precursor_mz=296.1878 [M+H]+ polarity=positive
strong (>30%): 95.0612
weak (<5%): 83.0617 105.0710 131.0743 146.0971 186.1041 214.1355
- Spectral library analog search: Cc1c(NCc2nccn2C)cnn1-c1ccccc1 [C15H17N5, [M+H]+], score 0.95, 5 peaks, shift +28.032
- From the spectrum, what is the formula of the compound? C17H21N5
- Proposed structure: Cc1ccc(C)c(-n2ncc(NCc3nccn3C)c2C)c1
- Instrument: Bruker timsTOF Pro 2
- Which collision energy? 40 eV
- Collision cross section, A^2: 177.6
